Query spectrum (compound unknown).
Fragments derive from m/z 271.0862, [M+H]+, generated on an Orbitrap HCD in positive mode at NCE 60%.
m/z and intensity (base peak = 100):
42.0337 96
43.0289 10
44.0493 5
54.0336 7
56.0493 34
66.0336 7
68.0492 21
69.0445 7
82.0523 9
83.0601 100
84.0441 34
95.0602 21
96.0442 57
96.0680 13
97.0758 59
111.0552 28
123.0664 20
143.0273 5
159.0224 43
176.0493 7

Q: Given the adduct [M+H]+, what is the neutral mass? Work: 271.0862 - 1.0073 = 270.0789 Da.
15 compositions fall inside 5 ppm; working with C10H14N4O3S (+1.0 ppm; RDBE 6).
So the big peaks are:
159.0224 C5H7N2O2S+, loss of C5H8N2O
97.0758 C5H9N2+, loss of C5H6N2O3S
96.0442 C5H6NO+, loss of C5H9N3O2S
84.0441 C4H6NO+, loss of C6H9N3O2S
83.0601 C4H7N2+, loss of C6H8N2O3S
56.0493 C3H6N+, loss of C7H9N3O3S
42.0337 C2H4N+, loss of C8H11N3O3S
On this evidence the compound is 1,3-dimethyl-N-[(4-methyl-1,3-oxazol-5-yl)methyl]-1H-pyrazole-4-sulfonamide (C10H14N4O3S), SMILES Cc1nn(C)cc1S(=O)(=O)NCc1ocnc1C.
